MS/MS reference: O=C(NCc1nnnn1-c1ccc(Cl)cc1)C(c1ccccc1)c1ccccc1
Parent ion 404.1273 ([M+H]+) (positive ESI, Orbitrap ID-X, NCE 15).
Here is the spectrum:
major: [167.0854 [C13H11+]; 210.0539 [C8H9ClN5+]]
moderate: [196.1118 [C14H14N+]; 404.1259 [C22H19ClN5O+]]
minor: [224.1068 [C15H14NO+]]
